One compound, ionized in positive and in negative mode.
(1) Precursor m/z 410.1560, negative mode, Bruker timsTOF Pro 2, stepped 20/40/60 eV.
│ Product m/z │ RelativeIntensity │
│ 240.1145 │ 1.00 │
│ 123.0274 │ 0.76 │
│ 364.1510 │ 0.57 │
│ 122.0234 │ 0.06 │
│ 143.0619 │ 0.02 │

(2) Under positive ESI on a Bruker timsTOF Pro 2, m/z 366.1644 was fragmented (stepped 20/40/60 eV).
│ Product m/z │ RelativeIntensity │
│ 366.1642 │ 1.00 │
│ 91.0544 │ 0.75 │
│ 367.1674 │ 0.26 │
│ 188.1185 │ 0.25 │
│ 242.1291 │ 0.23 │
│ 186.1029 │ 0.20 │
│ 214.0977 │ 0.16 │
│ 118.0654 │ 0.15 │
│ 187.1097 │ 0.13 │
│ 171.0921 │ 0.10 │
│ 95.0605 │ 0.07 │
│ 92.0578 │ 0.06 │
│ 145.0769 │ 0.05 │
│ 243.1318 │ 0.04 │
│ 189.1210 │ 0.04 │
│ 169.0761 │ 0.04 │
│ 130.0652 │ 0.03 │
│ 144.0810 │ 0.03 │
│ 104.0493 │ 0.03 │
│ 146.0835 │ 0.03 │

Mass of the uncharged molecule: 365.1578 from 410.1560 as [M+HCOO]-; 365.1571 from 366.1644 as [M+H]+.
Molecular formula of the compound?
C21H23N3OS
Major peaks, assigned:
from the [M+H]+ precursor, 242.1291 C14H16N3O+; 214.0977 C12H12N3O+; 188.1185 C11H14N3+; 186.1029 C11H12N3+; 91.0544 C7H7+
Annotated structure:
c1cccc(-n2nc(C)c(NC(=O)CCSCc3ccccc3)c2C)c1
